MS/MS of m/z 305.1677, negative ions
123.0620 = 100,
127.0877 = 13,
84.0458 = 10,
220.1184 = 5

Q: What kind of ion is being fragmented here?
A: [M-H]-
Q: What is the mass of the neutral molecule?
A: 306.1744
Q: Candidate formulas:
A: C10H23FN8S (-0.2 ppm), C18H27O2P (+0.4 ppm), C17H23FN2O2 (+2.0 ppm), C14H27FN2O2S (-9.0 ppm); 17 CHNOPSFCl formulas within 10 ppm
Q: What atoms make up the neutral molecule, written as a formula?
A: C17H23FN2O2
Q: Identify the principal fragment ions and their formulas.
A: 127.0877 C6H11N2O-, 123.0620 C8H8F-, 84.0458 C4H6NO-
Q: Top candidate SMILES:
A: CC(=O)N1CCC(C)(C(=O)NCCc2ccc(F)cc2C)C1
Q: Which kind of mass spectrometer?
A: Bruker timsTOF Pro 2
Q: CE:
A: 60 eV
Q: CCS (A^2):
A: 177.7
